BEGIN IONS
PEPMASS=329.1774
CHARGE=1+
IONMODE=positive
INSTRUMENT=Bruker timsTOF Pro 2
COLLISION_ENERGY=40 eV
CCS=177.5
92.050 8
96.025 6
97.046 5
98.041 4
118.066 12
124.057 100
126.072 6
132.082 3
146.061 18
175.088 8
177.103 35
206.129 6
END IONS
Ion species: [M+H]+
State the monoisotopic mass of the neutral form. 328.1699
Possible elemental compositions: C18H21FN4O (+0.6 ppm), C21H20N4 (+4.0 ppm), C10H28N6O2S2 (-4.2 ppm), C16H26FN2O2P (-4.5 ppm), C13H24N6O2S (+6.0 ppm); 39 CHNOPSFCl formulas within 10 ppm
What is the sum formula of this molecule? C18H21FN4O
Determine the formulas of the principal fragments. 177.103 C10H13N2O+, 175.088 C10H11N2O+, 146.061 C9H8NO+, 124.057 C7H7FN+, 96.025 C5H3FN+
SMILES: CC(NCC1CC(=O)N(C)C1c1cccnc1)c1cncc(F)c1
